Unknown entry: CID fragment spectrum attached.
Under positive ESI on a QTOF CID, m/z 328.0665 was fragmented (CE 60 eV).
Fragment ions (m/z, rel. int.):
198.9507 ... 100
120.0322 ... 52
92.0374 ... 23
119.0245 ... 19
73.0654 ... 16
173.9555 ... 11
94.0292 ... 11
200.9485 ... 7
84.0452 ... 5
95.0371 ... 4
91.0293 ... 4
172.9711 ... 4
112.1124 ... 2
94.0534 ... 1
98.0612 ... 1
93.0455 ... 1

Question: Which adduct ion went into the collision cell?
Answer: [M+H]+
Question: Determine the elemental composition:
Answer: C13H18BrN3O2
Question: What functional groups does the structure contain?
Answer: urea, pyridine, morpholine, aryl bromide
Question: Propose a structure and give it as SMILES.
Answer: CC1CN(C(=O)Nc2ccncc2Br)CC(C)(C)O1
